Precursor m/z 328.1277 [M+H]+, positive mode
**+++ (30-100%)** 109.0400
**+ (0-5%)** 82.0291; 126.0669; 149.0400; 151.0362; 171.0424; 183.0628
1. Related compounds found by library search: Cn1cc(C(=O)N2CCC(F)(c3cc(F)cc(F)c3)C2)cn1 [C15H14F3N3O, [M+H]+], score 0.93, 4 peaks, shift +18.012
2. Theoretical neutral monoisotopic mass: 327.1195
3. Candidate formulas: C13H21F3NO3P (-2.1 ppm), C9H21N5O6S (-2.5 ppm), C10H22N3O7P (+2.7 ppm), C15H16F3N3O2 (+2.9 ppm); 52 CHNOPSFCl formulas within 10 ppm
4. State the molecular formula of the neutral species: C15H16F3N3O2
5. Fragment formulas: 109.0400 C5H5N2O+
6. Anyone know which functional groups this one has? amide; methoxy; benzene ring; pyrazole; trifluoromethyl
7. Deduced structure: c1(C(=O)NC(COC)c2cccc(C(F)(F)F)c2)cnn(C)c1
8. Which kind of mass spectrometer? Bruker timsTOF Pro 2
9. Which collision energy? 40 eV
10. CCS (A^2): 175.1
